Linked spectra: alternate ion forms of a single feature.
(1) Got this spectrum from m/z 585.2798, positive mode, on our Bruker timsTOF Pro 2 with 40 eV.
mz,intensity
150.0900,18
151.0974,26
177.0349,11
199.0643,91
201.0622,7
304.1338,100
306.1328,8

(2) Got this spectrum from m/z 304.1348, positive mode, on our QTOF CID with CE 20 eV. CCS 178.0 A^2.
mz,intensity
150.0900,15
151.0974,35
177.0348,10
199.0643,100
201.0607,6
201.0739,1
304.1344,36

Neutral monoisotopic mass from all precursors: 281.1453 from 585.2798 as [2M+Na]+, 281.1456 from 304.1348 as [M+Na]+.
Formula	C15H23NO2S
Fragments	from the [2M+Na]+ precursor, 304.1338 C15H23NNaO2S+; 199.0643 C7H14NNaO2S+; 177.0349 C8H10NaOS+; 150.0900 C7H13NNaO+
Smiles	Cc1cccc(CS(=O)C(C)C(=O)NC(C)(C)C)c1
